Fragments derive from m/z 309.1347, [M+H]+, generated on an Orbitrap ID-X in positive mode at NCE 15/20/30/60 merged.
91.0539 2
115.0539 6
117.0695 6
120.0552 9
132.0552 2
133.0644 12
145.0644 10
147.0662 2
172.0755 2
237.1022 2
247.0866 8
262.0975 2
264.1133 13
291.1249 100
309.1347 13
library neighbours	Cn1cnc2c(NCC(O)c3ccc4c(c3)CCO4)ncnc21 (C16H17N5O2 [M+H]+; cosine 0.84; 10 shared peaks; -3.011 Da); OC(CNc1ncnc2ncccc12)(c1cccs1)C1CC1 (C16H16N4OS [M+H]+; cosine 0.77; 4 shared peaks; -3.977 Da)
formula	C17H16N4O2
precursor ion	C17H17N4O2+
fragments	291.1249 C17H15N4O+, 264.1133 C16H14N3O+, 133.0644 C9H9O+
neutral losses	H2O (water) to 291.1249
smiles	OC(CNc1ncnc2ncccc12)c1ccc2c(c1)CCO2
